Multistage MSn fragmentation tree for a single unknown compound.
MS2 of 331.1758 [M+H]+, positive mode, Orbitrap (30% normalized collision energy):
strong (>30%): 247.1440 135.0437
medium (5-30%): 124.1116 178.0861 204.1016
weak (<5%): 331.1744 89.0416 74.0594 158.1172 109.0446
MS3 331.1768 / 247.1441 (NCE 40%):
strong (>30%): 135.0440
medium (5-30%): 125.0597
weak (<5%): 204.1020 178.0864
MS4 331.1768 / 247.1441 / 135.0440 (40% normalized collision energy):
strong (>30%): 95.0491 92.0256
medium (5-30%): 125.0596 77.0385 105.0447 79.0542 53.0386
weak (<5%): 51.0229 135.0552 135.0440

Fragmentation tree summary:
C17H23N4O3+, minus C3H4N2O gives C14H19N2O2+, minus C6H12N2 gives C8H7O2+
FORMULA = C17H22N4O3
NAME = 1-(3-methoxybenzoyl)-4-[1-(3-methyl-1,2,4-oxadiazol-5-yl)ethyl]piperazine
SMILES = COc1cccc(C(=O)N2CCN(C(C)c3nc(C)no3)CC2)c1
